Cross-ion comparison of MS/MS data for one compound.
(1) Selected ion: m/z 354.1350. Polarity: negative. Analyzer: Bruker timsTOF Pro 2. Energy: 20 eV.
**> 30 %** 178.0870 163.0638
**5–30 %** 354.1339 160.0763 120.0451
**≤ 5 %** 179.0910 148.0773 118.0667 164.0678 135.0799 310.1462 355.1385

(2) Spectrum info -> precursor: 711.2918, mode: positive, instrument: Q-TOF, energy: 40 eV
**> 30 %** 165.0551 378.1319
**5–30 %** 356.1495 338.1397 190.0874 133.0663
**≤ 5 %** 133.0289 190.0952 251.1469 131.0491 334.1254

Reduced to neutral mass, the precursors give 355.1423 from 354.1350 as [M-H]-; 355.1423 from 711.2918 as [2M+H]+.
FORMULA: C20H21NO5
FRAGMENTS: from the [M-H]- precursor, 178.0870 C10H12NO2-, 163.0638 C9H9NO2-, 160.0763 C10H10NO-, 148.0773 C9H10NO-, 120.0451 C7H6NO-
SMILES: COc1ccc(CNC(=O)CC2OCCc3ccccc32)cc1C(=O)O
NAME: 5-{[2-(3,4-dihydro-1H-2-benzopyran-1-yl)acetamido]methyl}-2-methoxybenzoic acid
